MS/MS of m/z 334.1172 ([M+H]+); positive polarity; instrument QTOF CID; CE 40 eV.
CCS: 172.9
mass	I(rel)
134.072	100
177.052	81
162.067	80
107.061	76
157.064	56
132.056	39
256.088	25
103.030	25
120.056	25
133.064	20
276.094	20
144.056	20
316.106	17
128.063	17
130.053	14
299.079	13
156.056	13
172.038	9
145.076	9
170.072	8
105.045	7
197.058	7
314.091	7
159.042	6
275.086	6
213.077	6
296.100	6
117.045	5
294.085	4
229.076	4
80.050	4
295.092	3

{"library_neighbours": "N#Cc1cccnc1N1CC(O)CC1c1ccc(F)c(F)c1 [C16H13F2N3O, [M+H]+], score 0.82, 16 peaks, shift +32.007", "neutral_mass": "333.1089", "candidate_formulas": "C15H19F3NO2P (-1.9 ppm), C17H14F3N3O (+3.1 ppm), C17H20NO4P (-9.2 ppm); 67 CHNOPSFCl formulas within 10 ppm", "formula": "C17H14F3N3O", "fragments": "316.106 C17H13F3N3+, 299.079 C17H10F3N2+, 162.067 C8H8N3O+, 134.072 C7H8N3+, 133.064 C9H9O+, 132.056 C7H6N3+, 130.053 C8H6N2+, 120.056 C6H6N3+", "smiles": "N#Cc1cccnc1N1CC(O)CC1c1cccc(C(F)(F)F)c1"}
